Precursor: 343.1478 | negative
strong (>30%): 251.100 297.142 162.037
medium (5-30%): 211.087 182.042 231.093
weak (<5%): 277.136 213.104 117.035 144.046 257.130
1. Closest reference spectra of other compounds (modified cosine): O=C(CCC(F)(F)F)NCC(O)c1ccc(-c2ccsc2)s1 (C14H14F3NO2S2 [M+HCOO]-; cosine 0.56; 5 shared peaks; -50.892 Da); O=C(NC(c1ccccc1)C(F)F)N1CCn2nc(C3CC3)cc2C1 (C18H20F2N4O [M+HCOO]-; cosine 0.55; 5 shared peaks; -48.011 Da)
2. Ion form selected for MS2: [M+HCOO]-
3. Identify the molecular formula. C15H20F2N2O2
4. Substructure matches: urea, benzene ring
5. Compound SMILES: CCOC1(C)CC1NC(=O)NC(c1ccccc1)C(F)F
6. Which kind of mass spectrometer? Bruker timsTOF Pro 2
7. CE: stepped 20/40/60 eV
8. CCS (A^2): 177.7
